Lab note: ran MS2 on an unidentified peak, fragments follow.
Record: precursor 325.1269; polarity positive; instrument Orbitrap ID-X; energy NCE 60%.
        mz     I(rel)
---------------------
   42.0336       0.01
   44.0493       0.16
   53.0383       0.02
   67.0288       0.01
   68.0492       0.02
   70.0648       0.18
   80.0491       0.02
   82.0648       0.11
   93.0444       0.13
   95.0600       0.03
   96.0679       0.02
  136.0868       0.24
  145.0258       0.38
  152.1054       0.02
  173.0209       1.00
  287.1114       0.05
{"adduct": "[M+H]+", "precursor_ion": "C15H16F3N4O+", "fragments": "173.0209 C8H4F3O+; 145.0258 C7H4F3+; 136.0868 C7H10N3+; 93.0444 C5H5N2+; 44.0493 C2H6N+", "formula": "C15H15F3N4O", "groups": "amide, aniline nitrogen, benzene ring, pyrimidine, trifluoromethyl", "smiles": "CN(C)c1ccnc(CNC(=O)c2ccccc2C(F)(F)F)n1"}
